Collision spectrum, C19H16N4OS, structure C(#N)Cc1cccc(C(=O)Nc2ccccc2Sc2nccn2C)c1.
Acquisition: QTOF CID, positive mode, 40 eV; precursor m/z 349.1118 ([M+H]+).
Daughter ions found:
Major (>30%): 116.0501 [C8H6N+], 144.0449 [C9H6NO+]
Moderate (5-30%): 89.0395 [C7H5+], 299.1299, 331.1026 [C19H15N4S+]
Minor (<5%): 113.0175 [C4H5N2S+]
